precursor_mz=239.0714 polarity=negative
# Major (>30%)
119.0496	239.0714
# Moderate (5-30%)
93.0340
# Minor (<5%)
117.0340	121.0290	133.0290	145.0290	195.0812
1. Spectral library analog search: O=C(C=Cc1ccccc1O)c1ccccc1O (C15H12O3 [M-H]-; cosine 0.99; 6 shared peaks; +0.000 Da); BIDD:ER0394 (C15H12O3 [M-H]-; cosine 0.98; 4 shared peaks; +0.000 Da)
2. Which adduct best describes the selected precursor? [M-H]-
3. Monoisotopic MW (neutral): 240.0786
4. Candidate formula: C15H12O3
5. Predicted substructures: ketone; alcohol; benzene ring
6. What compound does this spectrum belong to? 2-hydroxyflavanone
7. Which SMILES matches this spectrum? c1(C2(O)CC(=O)c3ccccc3O2)ccccc1
8. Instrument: Orbitrap ID-X
9. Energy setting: NCE 20/30/60 merged
